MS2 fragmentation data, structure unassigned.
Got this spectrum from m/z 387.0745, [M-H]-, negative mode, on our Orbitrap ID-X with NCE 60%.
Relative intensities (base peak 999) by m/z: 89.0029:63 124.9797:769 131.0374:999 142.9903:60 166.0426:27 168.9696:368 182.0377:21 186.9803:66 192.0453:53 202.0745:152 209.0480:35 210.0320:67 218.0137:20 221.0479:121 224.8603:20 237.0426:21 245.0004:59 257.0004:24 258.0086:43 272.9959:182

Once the [M-H]- adduct is accounted for, M = 387.0745 + 1.0073 = 388.0818 Da.
Elemental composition C19H17ClN2O5 (-2.1 ppm, RDBE 12), picked from 95 formulas within 5 ppm.
Fragment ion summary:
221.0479 C11H10ClN2O-, loss of C8H6O4
202.0745 C11H10N2O2-, loss of C8H6ClO3
142.9903 C6H4ClO2-, loss of C13H12N2O3
124.9797 C6H2ClO-, loss of C13H14N2O4
89.0029 C6HO-, loss of C13H15ClN2O4
Structural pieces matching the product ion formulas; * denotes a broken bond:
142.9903 *c1cc(Cl)c(O)cc1O
89.0029 *Oc1ccc(*)cc1
Candidate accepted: CCNC(=O)c1noc(-c2cc(Cl)c(O)cc2O)c1-c1ccc(OC)cc1, C19H17ClN2O5.
